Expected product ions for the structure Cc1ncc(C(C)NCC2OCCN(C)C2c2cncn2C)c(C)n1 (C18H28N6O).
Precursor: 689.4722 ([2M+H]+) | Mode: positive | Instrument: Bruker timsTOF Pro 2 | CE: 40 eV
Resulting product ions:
strong, 30-100%: m/z 345.240 [C18H29N6O+]
medium, 5-30%: m/z 182.128 [C9H16N3O+] 209.138 [C10H17N4O+] 211.155 [C10H19N4O+] 324.181
weak, 0-5%: m/z 100.077 [C5H10NO+] 192.115 [C10H14N3O+]
CCS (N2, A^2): 259.3
